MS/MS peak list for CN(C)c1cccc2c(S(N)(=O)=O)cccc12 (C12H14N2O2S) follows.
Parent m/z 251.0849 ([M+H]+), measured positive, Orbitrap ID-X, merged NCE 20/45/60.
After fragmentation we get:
m/z 115.0544[3];130.0653[5];144.0810[5];145.0888[6];154.0654[3];156.0810[5];157.0762[65];170.0967[6];171.0919[24];172.0998[12];236.0618[53];251.0853[100].
